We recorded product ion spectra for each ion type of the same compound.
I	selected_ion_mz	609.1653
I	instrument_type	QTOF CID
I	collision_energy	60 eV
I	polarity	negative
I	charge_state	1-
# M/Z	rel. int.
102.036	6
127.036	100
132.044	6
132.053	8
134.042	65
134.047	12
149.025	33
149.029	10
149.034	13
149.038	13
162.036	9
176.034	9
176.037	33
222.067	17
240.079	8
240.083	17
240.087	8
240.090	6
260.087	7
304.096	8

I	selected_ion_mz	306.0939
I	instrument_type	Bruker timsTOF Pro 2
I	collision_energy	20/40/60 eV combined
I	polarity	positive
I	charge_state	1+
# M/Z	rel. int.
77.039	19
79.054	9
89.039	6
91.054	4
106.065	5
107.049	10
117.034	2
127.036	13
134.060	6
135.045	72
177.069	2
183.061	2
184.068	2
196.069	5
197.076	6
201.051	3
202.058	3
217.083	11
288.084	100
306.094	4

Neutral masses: 305.0863 from 609.1653 as [2M-H]-, 305.0866 from 306.0939 as [M+H]+.
- What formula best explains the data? C16H13F2NO3
- Fragment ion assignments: from the [M+H]+ precursor, 288.084 C16H12F2NO2+; 135.045 C8H7O2+; 127.036 C7H5F2+; 107.049 C7H7O+; 77.039 C6H5+
- Output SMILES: O=C(Cc1cc(F)ccc1F)NCc1cccc(C(=O)O)c1
